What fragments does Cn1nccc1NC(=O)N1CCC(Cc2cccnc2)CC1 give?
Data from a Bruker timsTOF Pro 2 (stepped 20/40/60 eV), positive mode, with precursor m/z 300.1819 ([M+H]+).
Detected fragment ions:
> 30 %	177.1390 [C11H17N2+] / 124.0509 [C5H6N3O+]
5–30 %	300.1819 [C16H22N5O+] / 203.1178 [C12H15N2O+] / 134.0967 [C9H12N+] / 132.0812 [C9H10N+] / 96.0560 [C4H6N3+] / 92.0500 [C6H6N+]
